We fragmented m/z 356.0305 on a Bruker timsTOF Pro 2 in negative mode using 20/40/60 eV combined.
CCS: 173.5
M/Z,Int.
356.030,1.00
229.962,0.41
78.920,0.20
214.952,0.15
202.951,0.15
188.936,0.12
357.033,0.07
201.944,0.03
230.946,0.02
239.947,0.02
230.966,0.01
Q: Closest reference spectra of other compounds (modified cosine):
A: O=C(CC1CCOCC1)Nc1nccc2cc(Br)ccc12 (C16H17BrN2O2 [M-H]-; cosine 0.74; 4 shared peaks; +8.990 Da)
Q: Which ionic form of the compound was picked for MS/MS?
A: [M-H]-
Q: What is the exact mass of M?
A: 357.0376
Q: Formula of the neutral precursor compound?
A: C15H17BrFNO3
Q: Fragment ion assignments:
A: 229.962 C8H6BrFNO-; 214.952 C8H5BrFO-; 78.920 Br-
Q: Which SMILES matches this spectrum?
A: O=C(NC1COc2cc(F)c(Br)cc21)C1(O)CCCCC1
Q: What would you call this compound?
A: N-(5-bromo-6-fluoro-2,3-dihydro-1-benzofuran-3-yl)-1-hydroxycyclohexane-1-carboxamide
